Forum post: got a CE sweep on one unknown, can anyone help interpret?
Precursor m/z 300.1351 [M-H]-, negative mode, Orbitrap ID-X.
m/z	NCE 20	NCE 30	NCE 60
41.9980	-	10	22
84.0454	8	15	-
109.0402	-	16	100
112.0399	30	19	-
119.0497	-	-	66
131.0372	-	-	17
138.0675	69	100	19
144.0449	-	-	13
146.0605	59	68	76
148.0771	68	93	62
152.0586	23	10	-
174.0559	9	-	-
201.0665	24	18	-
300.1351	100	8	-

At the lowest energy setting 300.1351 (C16H18N3O3-) is the base peak; at the highest, 109.0402 (C5H5N2O-) is.
1. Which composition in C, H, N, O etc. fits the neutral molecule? C16H19N3O3
2. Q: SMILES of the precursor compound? o1nc(C)c(NC(=O)N2CCc3ccc(O)cc3C2)c1CC
